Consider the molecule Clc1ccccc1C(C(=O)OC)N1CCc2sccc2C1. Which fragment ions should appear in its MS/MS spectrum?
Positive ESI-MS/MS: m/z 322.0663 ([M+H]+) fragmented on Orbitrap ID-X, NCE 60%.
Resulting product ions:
major [>30%]: [125.0153 [C7H6Cl+],155.0259 [C8H8ClO+]]
moderate [5-30%]: [45.0335 [C2H5O+],152.0263 [C8H7ClN+],183.0212 [C9H8ClO2+],184.0528 [C9H11ClNO+]]
minor [<5%]: [91.0541 [C7H7+],105.0334,154.0420 [C8H9ClN+]]
